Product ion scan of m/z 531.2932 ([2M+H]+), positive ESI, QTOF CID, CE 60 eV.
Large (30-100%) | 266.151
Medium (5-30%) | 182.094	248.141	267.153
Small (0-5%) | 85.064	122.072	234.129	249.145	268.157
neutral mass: 265.1426
formula: C13H19N3O3
rdbe: 6
smiles: COC(=O)C1CCn2c(nnc2C2CCCCO2)C1
